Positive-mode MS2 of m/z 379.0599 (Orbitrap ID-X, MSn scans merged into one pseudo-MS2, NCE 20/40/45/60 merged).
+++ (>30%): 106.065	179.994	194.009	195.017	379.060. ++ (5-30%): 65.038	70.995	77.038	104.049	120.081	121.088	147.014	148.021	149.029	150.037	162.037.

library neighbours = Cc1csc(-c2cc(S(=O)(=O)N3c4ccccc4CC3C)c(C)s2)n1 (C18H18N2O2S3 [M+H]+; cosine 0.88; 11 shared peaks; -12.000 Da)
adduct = [M+H]+
neutral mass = 378.0530
formula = C17H18N2O2S3
rdbe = 10
smiles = CCc1ccccc1NS(=O)(=O)c1cc(-c2nc(C)cs2)sc1C
name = N-(2-ethylphenyl)-2-methyl-5-(4-methyl-1,3-thiazol-2-yl)thiophene-3-sulfonamide
